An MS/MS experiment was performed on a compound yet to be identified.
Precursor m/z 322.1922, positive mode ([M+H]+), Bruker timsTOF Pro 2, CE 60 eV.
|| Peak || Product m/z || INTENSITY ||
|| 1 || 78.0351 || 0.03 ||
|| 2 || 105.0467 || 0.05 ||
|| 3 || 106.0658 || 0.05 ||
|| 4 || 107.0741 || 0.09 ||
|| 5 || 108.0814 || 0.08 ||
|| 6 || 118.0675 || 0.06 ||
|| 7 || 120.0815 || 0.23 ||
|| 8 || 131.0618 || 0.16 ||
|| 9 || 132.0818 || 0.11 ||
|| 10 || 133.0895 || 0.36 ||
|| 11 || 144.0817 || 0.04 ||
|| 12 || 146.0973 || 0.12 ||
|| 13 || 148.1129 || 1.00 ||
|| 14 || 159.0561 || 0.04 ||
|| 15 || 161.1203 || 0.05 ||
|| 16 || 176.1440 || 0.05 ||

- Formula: C20H23N3O
- Annotation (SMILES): CN(Cc1cc(=O)n2ccccc2n1)c1ccc(C(C)(C)C)cc1
